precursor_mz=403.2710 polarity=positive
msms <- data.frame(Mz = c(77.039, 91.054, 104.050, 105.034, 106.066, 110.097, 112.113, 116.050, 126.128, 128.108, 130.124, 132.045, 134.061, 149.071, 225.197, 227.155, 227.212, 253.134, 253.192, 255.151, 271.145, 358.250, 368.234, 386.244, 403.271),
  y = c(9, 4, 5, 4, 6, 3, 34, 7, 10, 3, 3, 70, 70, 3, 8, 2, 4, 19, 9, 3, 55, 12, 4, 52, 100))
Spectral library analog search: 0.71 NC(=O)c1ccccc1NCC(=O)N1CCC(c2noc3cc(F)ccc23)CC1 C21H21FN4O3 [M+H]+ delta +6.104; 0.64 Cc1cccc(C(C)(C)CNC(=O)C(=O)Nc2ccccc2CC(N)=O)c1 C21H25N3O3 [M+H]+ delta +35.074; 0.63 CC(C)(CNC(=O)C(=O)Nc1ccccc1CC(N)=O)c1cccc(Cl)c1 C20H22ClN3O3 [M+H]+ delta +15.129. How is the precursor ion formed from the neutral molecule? [M+H]+. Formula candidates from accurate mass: C22H34N4O3 (+1.6 ppm), C19H35F5N2O (-8.0 ppm), C18H38N6S2 (+9.4 ppm); 34 CHNOPSFCl formulas within 10 ppm. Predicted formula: C22H34N4O3. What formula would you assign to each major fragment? 386.244 C22H32N3O3+, 271.145 C16H19N2O2+, 134.061 C8H8NO+, 132.045 C8H6NO+, 112.113 C7H14N+. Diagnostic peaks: 77.039 = phenyl. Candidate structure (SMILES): CC1CN(CCC2CCN(C(=O)CNc3ccccc3C(N)=O)CC2)CC(C)O1. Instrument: Bruker timsTOF Pro 2. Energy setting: 20/40/60 eV combined. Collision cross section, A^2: 191.8.
